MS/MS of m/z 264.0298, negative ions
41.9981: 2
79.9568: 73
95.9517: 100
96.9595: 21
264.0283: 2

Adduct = [M-H]-
Neutral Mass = 265.0369
Candidate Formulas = C7H11N3O6S (+0.8 ppm), C7H8F5NO4 (-1.0 ppm), C15H7NO4 (-1.6 ppm), C7H9ClFN5O3 (-2.7 ppm); 18 CHNOPSFCl formulas within 5 ppm
Formula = C7H11N3O6S
Fragments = 96.9595 HO4S-, 95.9517 O4S-, 79.9568 O3S-
Smiles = NC(=O)C1CCC2CN1C(=O)N2OS(=O)(=O)O
Name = Avibactam
Instrument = Orbitrap ID-X
Collision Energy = NCE 45%
